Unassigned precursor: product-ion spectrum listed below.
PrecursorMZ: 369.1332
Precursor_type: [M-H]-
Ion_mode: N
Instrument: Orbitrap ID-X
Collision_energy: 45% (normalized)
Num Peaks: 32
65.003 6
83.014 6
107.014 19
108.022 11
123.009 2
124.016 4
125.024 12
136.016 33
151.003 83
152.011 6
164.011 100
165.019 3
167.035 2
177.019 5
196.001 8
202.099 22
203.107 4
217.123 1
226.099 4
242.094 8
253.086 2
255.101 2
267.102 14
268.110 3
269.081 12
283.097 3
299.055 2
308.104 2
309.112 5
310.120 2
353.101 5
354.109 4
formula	C21H22O6
smiles	COc1cc(C2CC(=O)c3c(O)cc(O)cc3O2)cc(CC=C(C)C)c1O
name	5'-Prenylhomoeriodictyol
